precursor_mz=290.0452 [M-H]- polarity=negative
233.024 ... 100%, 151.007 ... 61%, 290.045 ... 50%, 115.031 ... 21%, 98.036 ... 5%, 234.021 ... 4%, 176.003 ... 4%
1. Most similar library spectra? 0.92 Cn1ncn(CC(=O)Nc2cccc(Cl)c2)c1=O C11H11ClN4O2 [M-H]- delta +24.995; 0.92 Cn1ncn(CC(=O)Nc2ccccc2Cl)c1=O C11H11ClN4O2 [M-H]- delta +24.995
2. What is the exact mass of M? 291.0523
3. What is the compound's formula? C12H10ClN5O2
4. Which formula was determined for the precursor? C12H9ClN5O2-
5. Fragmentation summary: 233.024 C10H6ClN4O-; 151.007 C7H4ClN2-; 115.031 C7H3N2-; 98.036 C3H4N3O-
6. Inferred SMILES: Cn1ncn(CC(=O)Nc2ccc(C#N)c(Cl)c2)c1=O
7. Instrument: Bruker timsTOF Pro 2
8. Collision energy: stepped 20/40/60 eV
9. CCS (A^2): 165.2
